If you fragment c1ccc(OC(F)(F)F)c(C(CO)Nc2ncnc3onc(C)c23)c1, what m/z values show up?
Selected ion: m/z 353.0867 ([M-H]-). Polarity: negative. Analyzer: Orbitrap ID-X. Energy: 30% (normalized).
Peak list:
peak_list <- data.frame(mz_array = c(323.0755, 161.0461, 84.9901),
  intensity_array = c(97, 603, 999),
  annotation = c("C14H10F3N4O2-", "C7H5N4O-", "CF3O-"))
